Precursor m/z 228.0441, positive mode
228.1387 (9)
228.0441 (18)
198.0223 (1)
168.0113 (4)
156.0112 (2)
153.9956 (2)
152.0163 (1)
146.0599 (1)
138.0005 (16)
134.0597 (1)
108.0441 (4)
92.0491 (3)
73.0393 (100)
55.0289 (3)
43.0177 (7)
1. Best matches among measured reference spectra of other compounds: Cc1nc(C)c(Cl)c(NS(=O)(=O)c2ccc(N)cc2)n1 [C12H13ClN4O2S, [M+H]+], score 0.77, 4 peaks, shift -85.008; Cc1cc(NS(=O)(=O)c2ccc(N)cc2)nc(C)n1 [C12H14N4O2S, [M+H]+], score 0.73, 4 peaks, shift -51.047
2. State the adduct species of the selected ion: [M+H]+
3. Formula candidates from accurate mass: C16H5NO (-1.3 ppm), C8H9N3O3S (+1.6 ppm), C8H7ClFN5 (-2.5 ppm), C5H10FN3O4S (-3.4 ppm); 10 CHNOPSFCl formulas within 5 ppm
4. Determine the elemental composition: C8H9N3O3S
5. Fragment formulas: 168.0113 C7H6NO2S+; 138.0005 C6H4NOS+; 108.0441 C6H6NO+; 73.0393 C2H5N2O+; 55.0289 C2H3N2+; 43.0177 C2H3O+
6. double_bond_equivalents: 6
7. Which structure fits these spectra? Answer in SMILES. NNC(=O)CSc1ccccc1[N+](=O)[O-]
8. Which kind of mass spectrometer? Orbitrap ID-X
9. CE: NCE 15%
